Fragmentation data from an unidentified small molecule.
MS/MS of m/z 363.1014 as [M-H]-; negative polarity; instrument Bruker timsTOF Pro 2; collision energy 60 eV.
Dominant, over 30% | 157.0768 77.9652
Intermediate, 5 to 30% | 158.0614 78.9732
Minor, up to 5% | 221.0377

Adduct [M-H]- -> M = 363.1014 + 1.0073 = 364.1087 Da
For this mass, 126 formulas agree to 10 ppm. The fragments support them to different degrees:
C12H21ClN6O3S +0.7 ppm, 100%
C15H22F2N2O2S2 -1.1 ppm, 100%
C11H21N6O4PS +1.1 ppm, 100%
C17H20N2O5S -1.7 ppm, 100%
C10H17FN8O4S +2.5 ppm, 100%
Tie-break: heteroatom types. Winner C17H20N2O5S (-1.7 ppm, RDBE 9); runner-up C12H21ClN6O3S needs more element kinds.
Fragment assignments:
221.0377 C10H9N2O2S-, loss of C7H10O3
78.9732 HNO2S-, loss of C17H18NO3
77.9652 NO2S-, loss of C17H19NO3
This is 4-[(7-methylquinoline-8-sulfonamido)methyl]oxane-4-carboxylic acid (C17H20N2O5S): Cc1ccc2cccnc2c1S(=O)(=O)NCC1(C(=O)O)CCOCC1
Closely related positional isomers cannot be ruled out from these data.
